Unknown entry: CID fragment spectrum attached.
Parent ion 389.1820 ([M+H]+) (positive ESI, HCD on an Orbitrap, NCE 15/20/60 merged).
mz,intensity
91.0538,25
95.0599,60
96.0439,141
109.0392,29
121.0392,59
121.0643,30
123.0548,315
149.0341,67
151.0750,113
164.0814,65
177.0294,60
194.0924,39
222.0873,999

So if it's [M+H]+, the molecule itself is 389.1820 - 1.0073 = 388.1747 Da.
Considering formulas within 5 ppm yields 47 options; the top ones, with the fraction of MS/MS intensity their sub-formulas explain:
C19H24N4O5 +0.1 ppm, 100%
C12H24N10O3S -1.6 ppm, 100%
C14H25ClN8O3 +2.3 ppm, 100%
Equal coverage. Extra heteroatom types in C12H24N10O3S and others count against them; C19H24N4O5 stands (+0.1 ppm, RDBE 10).
Peak-by-peak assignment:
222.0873 C10H12N3O3+, loss of C9H13NO2
177.0294 C8H5N2O3+, loss of C11H20N2O2
164.0814 C8H10N3O+, loss of C11H15NO4
151.0750 C9H11O2+, loss of C10H14N4O3
149.0341 C7H5N2O2+, loss of C12H20N2O3
123.0548 C6H7N2O+, loss of C13H18N2O4
121.0392 C6H5N2O+, loss of C13H20N2O4
96.0439 C5H6NO+, loss of C14H19N3O4
95.0599 C5H7N2+, loss of C14H18N2O5
Fragment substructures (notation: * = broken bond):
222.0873 *C(=O)COc1ccc(NC(=O)NCC)cn1
177.0294 *C(=O)COc1ccc(NC(*)=O)cn1
164.0814 *c1ccc(NC(=O)NCC)cn1
151.0750 *Cc1cc(OC)cc(OC)c1
It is N-[(3,5-DIMETHOXYPHENYL)METHYL]-2-({5-[(ETHYLCARBAMOYL)AMINO]PYRIDIN-2-YL}OXY)ACETAMIDE, C19H24N4O5; SMILES string CCNC(=O)Nc1ccc(OCC(=O)NCc2cc(OC)cc(OC)c2)nc1.
